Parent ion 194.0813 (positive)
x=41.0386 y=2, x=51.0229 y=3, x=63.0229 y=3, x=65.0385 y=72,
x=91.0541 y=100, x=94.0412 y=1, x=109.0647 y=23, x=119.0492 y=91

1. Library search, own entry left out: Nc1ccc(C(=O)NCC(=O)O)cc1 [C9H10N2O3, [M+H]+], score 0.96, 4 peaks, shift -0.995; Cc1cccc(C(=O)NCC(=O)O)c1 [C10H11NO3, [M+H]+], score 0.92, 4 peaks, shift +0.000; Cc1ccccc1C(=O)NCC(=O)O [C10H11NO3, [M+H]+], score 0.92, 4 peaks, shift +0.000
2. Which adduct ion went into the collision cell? [M+H]+
3. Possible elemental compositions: C10H11NO3 (+0.7 ppm), C8H13F2NS (+1.8 ppm)
4. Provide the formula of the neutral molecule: C10H11NO3
5. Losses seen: C2H5NO2 (glycine) to 119.0492
6. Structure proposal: Cc1ccc(C(=O)NCC(=O)O)cc1
7. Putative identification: 4-Methylhippuric acid
8. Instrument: Orbitrap ID-X, MSn scans merged into one pseudo-MS2
9. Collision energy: stepped or merged NCE 15/20/40/60
